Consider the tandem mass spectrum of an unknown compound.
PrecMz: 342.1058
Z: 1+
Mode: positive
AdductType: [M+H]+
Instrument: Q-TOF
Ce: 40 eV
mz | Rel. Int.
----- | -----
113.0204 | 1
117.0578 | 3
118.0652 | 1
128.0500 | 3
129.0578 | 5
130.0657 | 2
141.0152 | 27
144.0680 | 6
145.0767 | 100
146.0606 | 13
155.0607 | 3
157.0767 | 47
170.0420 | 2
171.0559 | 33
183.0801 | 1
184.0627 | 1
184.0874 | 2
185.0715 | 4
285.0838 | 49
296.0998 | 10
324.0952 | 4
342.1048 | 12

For [M+H]+ the neutral molecule weighs 342.1058 - 1.0073 = 341.0985.
Within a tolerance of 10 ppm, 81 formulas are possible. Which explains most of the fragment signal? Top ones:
C13H11N9O3 +0.1 ppm, 100%
C15H14F3N3O3 -0.6 ppm, 100%
C18H13F2N3O2 +2.8 ppm, 100%
C12H15N5O7 +4.0 ppm, 100%
Equally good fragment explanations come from C18H13F2N3O2 and C13H11N9O3. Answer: C18H13F2N3O2, with +2.8 ppm error and RDBE 13.
What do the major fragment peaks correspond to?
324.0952 C18H12F2N3O+, loss of water (H2O)
296.0998 C17H12F2N3+, loss of CH2O2
185.0715 C11H9N2O+, loss of C7H5F2NO
144.0680 C9H8N2+, loss of C9H6F2NO2
141.0152 C7H3F2O+, loss of C11H11N3O
129.0578 C9H7N+, loss of C9H7F2N2O2
Likely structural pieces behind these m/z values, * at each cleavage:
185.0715 *CC(=O)Nc1ccc2ncccc2c1
144.0680 *Nc1ccc2ncccc2c1
141.0152 *C(=O)c1cc(F)cc(F)c1
129.0578 *c1ccc2ncccc2c1
Verdict: 2-[(3,5-difluorophenyl)formamido]-N-(quinolin-6-yl)acetamide, formula C18H13F2N3O2, SMILES O=C(CNC(=O)c1cc(F)cc(F)c1)Nc1ccc2ncccc2c1.
